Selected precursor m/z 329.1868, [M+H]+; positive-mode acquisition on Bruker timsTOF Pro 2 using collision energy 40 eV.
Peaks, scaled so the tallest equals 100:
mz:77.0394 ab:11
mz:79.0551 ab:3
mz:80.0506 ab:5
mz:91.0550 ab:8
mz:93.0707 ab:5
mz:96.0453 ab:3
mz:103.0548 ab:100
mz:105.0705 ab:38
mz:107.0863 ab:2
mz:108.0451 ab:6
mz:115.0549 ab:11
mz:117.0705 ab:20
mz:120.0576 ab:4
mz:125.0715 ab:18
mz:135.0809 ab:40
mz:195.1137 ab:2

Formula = C19H24N2O3
Precursor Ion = C19H25N2O3+
Fragments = 135.0809 C9H11O+; 125.0715 C6H9N2O+; 117.0705 C9H9+; 115.0549 C9H7+; 105.0705 C8H9+; 103.0548 C8H7+; 91.0550 C7H7+; 77.0394 C6H5+
Smiles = COCC(NCc1ccnc(OC2CCOC2)c1)c1ccccc1
